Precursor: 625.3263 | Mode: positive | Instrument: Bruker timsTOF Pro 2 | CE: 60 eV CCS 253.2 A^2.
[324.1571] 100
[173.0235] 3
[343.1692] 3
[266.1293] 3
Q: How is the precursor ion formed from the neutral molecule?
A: [2M+Na]+
Q: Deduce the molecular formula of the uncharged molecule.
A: C18H23NO3
Q: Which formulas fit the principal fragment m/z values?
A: 324.1571 C18H23NNaO3+, 173.0235 C10H5O3+
Q: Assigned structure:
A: CCC(C)N(C(=O)c1cc2ccccc2c(=O)o1)C(C)CC
